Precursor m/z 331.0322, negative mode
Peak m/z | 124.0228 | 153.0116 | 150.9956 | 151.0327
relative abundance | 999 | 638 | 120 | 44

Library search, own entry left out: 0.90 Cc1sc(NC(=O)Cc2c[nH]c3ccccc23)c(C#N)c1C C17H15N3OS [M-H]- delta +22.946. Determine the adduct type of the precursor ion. [M-H]-. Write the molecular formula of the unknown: C16H13ClN2O2S. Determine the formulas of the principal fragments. 153.0116 C8H6ClO-; 150.9956 C8H4ClO-; 124.0228 C6H6NS-. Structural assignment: Cc1sc(NC(=O)C2Cc3cc(Cl)ccc3O2)c(C#N)c1C. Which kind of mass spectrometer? Bruker timsTOF Pro 2. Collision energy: 40 eV. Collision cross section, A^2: 182.1.
